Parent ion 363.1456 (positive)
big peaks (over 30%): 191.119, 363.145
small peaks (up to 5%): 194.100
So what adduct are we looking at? [M+H]+. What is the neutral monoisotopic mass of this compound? 362.1379. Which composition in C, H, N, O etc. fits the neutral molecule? C20H18N4O3. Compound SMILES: O=C(Nc1cccc(N2CCCCC2=O)c1)c1n[nH]c2ccccc2c1=O. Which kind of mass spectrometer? Bruker timsTOF Pro 2. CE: 20 eV. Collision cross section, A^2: 265.0.
